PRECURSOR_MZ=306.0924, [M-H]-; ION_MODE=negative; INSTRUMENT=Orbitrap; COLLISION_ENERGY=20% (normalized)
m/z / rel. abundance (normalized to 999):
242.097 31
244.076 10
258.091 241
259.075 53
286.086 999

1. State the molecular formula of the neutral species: C19H14FNO2
2. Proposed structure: N#CCc1ccccc1C#Cc1ccc(CCC(=O)O)c(F)c1
